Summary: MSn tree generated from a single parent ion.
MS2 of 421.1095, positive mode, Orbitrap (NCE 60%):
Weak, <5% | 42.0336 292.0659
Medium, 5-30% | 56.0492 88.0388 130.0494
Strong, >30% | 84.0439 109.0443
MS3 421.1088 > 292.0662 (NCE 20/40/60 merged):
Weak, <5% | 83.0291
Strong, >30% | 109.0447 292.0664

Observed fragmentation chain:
C17H18FN6O4S+ -(C5H7NO3)-> C12H11FN5OS+
Question: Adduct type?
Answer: [M+H]+
Question: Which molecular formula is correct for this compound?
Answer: C17H17FN6O4S
Question: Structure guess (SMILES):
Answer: CC(=O)NC(CSc1nc2c(=O)[nH]c(N)nc2n1Cc1ccc(F)cc1)C(=O)O
